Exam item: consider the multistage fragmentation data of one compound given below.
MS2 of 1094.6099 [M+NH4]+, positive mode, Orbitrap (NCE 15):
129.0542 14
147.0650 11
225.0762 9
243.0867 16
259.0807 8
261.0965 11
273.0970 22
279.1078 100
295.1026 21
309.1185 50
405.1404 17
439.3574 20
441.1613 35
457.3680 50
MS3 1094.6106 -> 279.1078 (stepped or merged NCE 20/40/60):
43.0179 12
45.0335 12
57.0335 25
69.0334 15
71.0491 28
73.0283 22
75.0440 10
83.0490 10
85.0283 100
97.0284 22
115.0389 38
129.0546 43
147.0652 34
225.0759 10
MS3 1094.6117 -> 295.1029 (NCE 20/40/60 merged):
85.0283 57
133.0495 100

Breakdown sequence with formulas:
C53H92NO22+ -(C42H73NO14)-> C11H19O8+
C53H92NO22+ -(C42H73NO13)-> C11H19O9+
- Elemental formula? C53H88O22
- Which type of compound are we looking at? Lipids and lipid-like molecules > Prenol lipids > Triterpenoids
- Pathway, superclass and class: Terpenoids > Triterpenoids > Oleanane triterpenoids
- Identify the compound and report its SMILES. CC1OC(OC2C(OC3COC(OC4CCC5(C)C(CCC6(C)C5CCC57OCC8(CCC(C)(CO)CC85)C(O)CC67C)C4(C)C)C(OC4OC(CO)C(O)C(O)C4O)C3O)OC(CO)C(O)C2O)C(O)C(O)C1O
- What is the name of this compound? ardisicrenoside A
- Natural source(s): Ardisia japonica, Ardisia crenata and 1 more
